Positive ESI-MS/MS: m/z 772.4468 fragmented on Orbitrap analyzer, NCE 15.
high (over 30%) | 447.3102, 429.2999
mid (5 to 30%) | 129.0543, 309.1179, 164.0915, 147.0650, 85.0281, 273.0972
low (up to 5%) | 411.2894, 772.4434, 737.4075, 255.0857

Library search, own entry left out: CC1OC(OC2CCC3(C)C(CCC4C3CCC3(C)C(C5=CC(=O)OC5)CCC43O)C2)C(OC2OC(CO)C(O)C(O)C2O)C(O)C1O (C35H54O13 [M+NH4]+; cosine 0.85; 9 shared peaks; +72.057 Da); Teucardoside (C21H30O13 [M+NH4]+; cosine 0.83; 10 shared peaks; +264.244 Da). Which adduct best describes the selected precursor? [M+NH4]+. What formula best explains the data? C39H62O14. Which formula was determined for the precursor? C39H66NO14+. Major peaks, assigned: 447.3102 C27H43O5+; 429.2999 C27H41O4+; 129.0543 C6H9O3+. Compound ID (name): 25(R)-3. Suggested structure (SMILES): CC1CCC2(OC1)OC1CC3C4CC(=O)C5CC(OC6OC(CO)C(O)C(O)C6OC6OC(C)C(O)C(O)C6O)CCC5(C)C4CCC3(C)C1(O)C2C.
